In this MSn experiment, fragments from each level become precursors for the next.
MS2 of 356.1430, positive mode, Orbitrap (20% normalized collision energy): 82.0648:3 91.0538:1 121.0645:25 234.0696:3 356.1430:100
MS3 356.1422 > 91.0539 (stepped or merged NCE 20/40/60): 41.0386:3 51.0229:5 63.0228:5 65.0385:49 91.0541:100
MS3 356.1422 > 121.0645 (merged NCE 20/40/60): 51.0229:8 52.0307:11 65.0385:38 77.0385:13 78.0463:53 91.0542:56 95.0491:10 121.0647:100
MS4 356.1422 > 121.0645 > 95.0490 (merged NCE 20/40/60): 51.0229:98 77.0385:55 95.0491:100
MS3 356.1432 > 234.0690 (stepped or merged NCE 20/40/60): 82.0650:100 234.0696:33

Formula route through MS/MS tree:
C19H22N3O2S+ -(C12H15N3O2S)-> C7H7+
C19H22N3O2S+ -(C11H13N3OS)-> C8H9O+ -(C2H2)-> C6H7O+
C19H22N3O2S+ -(C8H10O)-> C11H12N3OS+
{"adduct": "[M+H]+", "formula": "C19H21N3O2S", "smiles": "COc1cccc(CN2CCC(c3nnc(-c4ccsc4)o3)CC2)c1"}
